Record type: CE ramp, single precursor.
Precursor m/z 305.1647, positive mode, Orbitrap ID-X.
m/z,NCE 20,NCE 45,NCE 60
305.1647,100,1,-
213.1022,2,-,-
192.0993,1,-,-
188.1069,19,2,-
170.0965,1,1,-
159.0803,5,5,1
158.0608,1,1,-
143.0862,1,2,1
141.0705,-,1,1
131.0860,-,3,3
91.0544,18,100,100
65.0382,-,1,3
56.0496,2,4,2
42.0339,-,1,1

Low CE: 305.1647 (C20H21N2O+) most intense. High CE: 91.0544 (C7H7+) most intense.
Adduct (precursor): [M+H]+
Write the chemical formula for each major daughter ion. 188.1069 C12H14NO+; 91.0544 C7H7+
What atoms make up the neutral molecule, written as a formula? C20H20N2O
Canonical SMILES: N#CC1OC2(CCN(Cc3ccccc3)CC2)c2ccccc21
